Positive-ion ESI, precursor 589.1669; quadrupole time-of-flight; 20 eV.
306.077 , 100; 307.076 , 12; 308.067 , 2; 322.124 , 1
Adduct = [2M+Na]+
Formula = C13H17NO4S
